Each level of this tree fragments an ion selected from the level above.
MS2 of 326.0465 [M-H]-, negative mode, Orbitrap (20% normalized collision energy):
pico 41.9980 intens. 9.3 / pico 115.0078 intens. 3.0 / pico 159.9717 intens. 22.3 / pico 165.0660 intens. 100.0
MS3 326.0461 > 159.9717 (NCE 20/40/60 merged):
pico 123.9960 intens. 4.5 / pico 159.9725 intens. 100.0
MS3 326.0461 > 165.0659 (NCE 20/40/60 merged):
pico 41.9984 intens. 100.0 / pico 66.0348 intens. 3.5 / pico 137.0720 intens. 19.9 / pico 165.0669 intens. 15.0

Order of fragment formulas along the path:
C14H14Cl2N3O2- -(C8H10N2O2)-> C6H4Cl2N-
C14H14Cl2N3O2- -(C6H5Cl2N)-> C8H9N2O2-
FORMULA: C14H15Cl2N3O2
SMILES: Cn1cccc1C(O)CNC(=O)Nc1ccc(Cl)c(Cl)c1
